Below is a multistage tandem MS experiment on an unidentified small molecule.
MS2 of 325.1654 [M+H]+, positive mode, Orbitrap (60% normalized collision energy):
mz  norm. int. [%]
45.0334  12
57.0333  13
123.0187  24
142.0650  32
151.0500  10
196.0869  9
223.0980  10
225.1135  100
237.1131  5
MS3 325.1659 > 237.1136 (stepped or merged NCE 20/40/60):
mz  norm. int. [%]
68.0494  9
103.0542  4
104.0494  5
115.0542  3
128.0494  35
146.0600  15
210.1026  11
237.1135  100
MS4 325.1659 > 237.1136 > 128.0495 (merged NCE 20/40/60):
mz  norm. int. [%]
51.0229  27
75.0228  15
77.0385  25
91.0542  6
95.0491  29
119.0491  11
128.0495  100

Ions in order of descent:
C18H21N4O2+ -(C4H8O2)-> C14H13N4+
Q: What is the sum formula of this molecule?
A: C18H20N4O2
Q: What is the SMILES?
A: CN(CC1COCCO1)c1cc(-c2ccccc2)nc2ccnn12
